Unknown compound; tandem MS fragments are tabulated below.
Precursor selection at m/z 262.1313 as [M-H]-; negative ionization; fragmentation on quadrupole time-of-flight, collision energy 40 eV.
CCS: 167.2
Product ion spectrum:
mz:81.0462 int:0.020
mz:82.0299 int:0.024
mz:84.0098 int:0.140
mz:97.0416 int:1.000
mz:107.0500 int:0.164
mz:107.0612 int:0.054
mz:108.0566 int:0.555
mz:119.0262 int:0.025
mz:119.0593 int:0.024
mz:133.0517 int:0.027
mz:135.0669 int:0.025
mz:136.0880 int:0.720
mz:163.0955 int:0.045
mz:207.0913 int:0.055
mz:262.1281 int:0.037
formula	C12H17N5O2
smiles	CCn1cc(NC(C)C(=O)Nc2cc(C)no2)cn1
